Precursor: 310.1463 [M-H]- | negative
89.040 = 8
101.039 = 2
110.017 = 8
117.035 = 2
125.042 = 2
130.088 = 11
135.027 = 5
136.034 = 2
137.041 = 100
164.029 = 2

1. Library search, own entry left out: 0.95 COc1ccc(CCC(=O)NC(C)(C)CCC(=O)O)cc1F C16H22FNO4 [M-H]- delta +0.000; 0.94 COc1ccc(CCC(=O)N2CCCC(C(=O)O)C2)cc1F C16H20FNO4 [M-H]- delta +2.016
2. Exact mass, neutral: 311.1533
3. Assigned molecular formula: C16H22FNO4
4. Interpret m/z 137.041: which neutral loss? C8H15NO3
5. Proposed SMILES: COc1ccc(CCC(=O)NC(C)(C(=O)O)C(C)C)cc1F
6. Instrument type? Bruker timsTOF Pro 2
7. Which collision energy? 60 eV
8. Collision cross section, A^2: 175.4
